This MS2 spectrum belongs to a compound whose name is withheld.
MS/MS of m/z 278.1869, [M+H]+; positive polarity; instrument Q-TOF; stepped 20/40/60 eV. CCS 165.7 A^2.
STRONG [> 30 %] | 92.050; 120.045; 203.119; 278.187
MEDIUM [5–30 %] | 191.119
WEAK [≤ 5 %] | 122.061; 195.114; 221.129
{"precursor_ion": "C15H24N3O2+", "fragments": "203.119 C12H15N2O+, 191.119 C11H15N2O+, 122.061 C7H8NO+, 120.045 C7H6NO+, 92.050 C6H6N+", "formula": "C15H23N3O2", "rdbe": "6", "smiles": "Cc1ncccc1C(=O)N1CCC(OCCCN)CC1", "name": "3-{[1-(2-methylpyridine-3-carbonyl)piperidin-4-yl]oxy}propan-1-amine"}
